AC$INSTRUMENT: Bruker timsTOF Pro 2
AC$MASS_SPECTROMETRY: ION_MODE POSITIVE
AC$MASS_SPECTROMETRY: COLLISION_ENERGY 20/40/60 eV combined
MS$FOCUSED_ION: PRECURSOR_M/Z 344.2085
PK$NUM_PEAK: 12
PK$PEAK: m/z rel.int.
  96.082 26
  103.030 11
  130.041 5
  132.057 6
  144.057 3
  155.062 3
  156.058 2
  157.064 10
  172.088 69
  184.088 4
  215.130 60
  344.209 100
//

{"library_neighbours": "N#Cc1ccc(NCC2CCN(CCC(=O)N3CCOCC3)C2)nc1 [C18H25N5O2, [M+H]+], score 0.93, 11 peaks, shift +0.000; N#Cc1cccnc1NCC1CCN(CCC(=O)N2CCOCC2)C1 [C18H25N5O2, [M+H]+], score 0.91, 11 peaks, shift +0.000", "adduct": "[M+H]+", "neutral_mass": "343.2008", "candidate_formulas": "C18H25N5O2 (+1.2 ppm), C15H29ClF3N3 (+3.0 ppm), C17H30ClN3O2 (-4.2 ppm), C18H30FNO2S (+9.0 ppm), C10H26FN7O5 (+9.6 ppm); 28 CHNOPSFCl formulas within 10 ppm", "formula": "C18H25N5O2", "precursor_ion": "C18H26N5O2+", "smiles": "CC1CN(C(=O)CN2CCC(CNc3ccc(C#N)cn3)C2)CCO1"}
